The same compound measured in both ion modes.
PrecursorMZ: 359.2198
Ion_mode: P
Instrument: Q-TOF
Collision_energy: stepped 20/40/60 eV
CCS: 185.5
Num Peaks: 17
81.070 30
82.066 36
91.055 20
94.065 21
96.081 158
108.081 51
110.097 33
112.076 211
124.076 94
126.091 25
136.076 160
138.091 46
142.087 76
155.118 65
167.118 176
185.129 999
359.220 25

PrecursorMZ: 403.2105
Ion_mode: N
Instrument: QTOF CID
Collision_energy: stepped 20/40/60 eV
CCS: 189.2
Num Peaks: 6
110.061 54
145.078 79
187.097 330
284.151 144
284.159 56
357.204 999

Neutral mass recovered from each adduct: 358.2125 from 359.2198 as [M+H]+, 358.2123 from 403.2105 as [M+HCOO]-.
{"formula": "C18H26N6O2", "fragments": "from the [M+HCOO]- precursor, 357.204 C18H25N6O2-; 284.151 C15H18N5O-; 110.061 C6H8NO-", "smiles": "CNC(=O)CC1(O)CCCN(Cc2nnnn2-c2c(C)cccc2C)C1"}
